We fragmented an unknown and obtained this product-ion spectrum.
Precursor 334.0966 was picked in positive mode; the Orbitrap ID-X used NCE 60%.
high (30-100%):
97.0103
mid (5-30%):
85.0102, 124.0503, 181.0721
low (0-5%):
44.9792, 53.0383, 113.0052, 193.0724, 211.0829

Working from [M+H]+: M = 334.0966 - 1.0073 = 333.0893 Da.
For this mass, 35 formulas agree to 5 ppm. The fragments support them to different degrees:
C14H15N5O3S -0.7 ppm, 100%
C9H16ClN9OS +1.9 ppm, 99%
C11H16FN5O4S -4.1 ppm, 100%
Parsimony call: C14H15N5O3S (-0.7 ppm, RDBE 10) beats C11H16FN5O4S, which covers the fragments equally but needs more heteroatom kinds.
Main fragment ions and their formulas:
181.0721 C7H9N4O2+, loss of C7H7NOS
97.0103 C5H5S+, loss of C9H11N5O3
85.0102 C4H5S+, loss of C10H11N5O3
Rough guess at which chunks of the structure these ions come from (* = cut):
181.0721 *n1cnc2c1c(=O)n(C)c(=O)n2C
97.0103 *Cc1ccsc1
85.0102 *c1ccsc1
Result: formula C14H15N5O3S, SMILES n1(C)c(=O)c2c(ncn2CC(=O)NCc2ccsc2)n(C)c1=O
